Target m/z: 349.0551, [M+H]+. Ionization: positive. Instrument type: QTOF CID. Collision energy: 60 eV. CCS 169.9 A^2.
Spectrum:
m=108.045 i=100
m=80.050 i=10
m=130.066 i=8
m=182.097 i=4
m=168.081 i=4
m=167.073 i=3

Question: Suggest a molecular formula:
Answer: C16H17BrN2O2
Question: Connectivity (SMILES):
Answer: Cc1[nH]ccc1C(=O)N1CCOC(c2ccccc2Br)C1
